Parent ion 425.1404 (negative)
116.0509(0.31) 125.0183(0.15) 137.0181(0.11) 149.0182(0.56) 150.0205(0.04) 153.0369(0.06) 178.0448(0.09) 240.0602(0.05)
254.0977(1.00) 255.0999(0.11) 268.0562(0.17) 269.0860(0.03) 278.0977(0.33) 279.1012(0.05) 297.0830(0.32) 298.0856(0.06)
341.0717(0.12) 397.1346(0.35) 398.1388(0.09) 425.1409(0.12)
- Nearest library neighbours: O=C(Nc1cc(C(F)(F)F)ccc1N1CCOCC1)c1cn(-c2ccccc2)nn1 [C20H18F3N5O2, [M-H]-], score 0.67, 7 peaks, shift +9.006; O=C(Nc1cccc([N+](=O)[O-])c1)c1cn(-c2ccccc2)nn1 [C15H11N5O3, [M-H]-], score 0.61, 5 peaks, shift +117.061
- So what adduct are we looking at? [M-H]-
- Formula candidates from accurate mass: C20H22N6O3S (+0.6 ppm), C11H28ClFN6O6S (+3.1 ppm), C25H19FN4O2 (-3.6 ppm), C13H27N6O6PS (+6.2 ppm), C12H29F2N4O6PS (-8.6 ppm); 214 CHNOPSFCl formulas within 10 ppm
- Which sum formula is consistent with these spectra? C20H22N6O3S
- Exercise: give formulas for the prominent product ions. 297.0830 C15H13N4OS-; 178.0448 C8H8N3S-; 149.0182 C7H5N2S-; 137.0181 C6H5N2S-; 125.0183 C5H5N2S-
- What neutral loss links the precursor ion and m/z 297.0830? C5H8N2O2
- Propose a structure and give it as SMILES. CC(C)(C)OC(=O)N1CCc2nc(NC(=O)c3cn(-c4ccccc4)nn3)sc2C1
- Instrument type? Bruker timsTOF Pro 2
- Collision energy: 20/40/60 eV combined
- Collision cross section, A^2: 221.2
